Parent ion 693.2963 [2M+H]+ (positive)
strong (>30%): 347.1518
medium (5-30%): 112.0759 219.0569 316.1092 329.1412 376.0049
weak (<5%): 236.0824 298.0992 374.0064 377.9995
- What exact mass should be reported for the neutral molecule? 346.1441
- Formula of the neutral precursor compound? C17H19FN4O3
- Can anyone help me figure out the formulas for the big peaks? 347.1518 C17H20FN4O3+; 329.1412 C17H18FN4O2+; 316.1092 C16H15FN3O3+; 219.0569 C11H8FN2O2+; 112.0759 C6H10NO+
- Substructure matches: amide; lactam; benzene ring; pyrazole; aryl fluoride
- Structure, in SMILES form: Cc1ccc(F)c(-n2cc(O)c(C(=O)NC3CCC(=O)N(C)C3)n2)c1
- MS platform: Bruker timsTOF Pro 2
- CE: 20/40/60 eV combined
- CCS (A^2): 239.1
